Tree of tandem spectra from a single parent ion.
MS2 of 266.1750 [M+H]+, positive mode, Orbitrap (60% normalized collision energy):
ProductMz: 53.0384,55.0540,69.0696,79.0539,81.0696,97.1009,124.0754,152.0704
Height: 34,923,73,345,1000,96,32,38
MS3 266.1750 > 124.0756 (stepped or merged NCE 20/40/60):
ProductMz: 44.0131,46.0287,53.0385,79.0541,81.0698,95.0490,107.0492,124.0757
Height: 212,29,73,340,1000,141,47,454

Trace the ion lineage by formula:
C15H24NO3+ -(C8H14O2)-> C7H10NO+
1. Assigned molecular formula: C15H23NO3
2. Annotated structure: C1CC(C)CCC1NC(=O)C1CC=CCC1C(=O)O
